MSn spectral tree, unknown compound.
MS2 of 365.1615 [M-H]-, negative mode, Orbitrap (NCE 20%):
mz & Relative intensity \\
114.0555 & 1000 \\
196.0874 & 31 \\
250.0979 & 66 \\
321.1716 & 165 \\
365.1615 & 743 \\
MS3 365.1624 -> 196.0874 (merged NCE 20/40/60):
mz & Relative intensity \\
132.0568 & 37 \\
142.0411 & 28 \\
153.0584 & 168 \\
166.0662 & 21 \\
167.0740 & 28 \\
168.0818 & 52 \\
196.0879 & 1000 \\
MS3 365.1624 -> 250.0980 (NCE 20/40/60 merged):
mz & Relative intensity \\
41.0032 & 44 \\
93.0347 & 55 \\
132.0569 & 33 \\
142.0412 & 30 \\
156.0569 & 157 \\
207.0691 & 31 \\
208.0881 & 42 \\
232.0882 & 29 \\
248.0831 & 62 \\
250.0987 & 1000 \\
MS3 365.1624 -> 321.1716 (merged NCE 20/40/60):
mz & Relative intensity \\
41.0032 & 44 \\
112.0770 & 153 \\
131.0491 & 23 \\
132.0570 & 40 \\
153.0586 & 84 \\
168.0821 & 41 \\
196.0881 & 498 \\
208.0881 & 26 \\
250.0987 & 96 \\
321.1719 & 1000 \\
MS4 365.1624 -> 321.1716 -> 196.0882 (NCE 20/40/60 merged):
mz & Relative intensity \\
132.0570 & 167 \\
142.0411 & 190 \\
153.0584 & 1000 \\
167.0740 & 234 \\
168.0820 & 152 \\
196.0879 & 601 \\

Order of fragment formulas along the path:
C20H21N4O3- -(C8H11NO3)-> C12H10N3-
C20H21N4O3- -(C5H9NO2)-> C15H12N3O-
C20H21N4O3- -(CO2)-> C19H21N4O- -(C7H11NO)-> C12H10N3-
formula	C20H22N4O3
smiles	Cc1nc2c3ccccc3nn2c(C)c1CCC(=O)N1CCCC1C(=O)O
